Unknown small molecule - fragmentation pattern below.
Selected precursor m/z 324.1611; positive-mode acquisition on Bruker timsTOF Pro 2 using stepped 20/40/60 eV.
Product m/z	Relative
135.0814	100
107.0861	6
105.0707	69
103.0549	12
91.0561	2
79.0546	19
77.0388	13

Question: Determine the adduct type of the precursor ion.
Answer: [M+H]+
Question: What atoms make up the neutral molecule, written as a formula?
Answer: C17H25NO3S
Question: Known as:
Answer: N-cyclopentyl-2-[(2-methoxy-5-methylphenyl)methanesulfinyl]propanamide
Question: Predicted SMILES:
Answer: COc1ccc(C)cc1CS(=O)C(C)C(=O)NC1CCCC1
